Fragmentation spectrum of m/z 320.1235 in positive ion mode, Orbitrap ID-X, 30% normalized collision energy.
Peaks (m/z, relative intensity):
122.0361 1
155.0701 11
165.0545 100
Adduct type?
[M+H]+
Neutral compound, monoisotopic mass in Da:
319.1168
Candidate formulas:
C12H21ClF3NO3 (+0.1 ppm), C15H17N3O5 (-1.9 ppm), C15H23ClFNOS (-3.3 ppm), C15H20ClF2NO2 (+3.6 ppm), C8H23ClN5O4P (-4.4 ppm); 21 CHNOPSFCl formulas within 5 ppm
Chemical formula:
C15H17N3O5
Which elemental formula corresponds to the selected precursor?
C15H18N3O5+
Exercise: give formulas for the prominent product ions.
165.0545 C9H9O3+
2D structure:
N1C(=O)NC(=O)C12CCN(C(=O)c1cc(OC)cc(OC)c1)C2
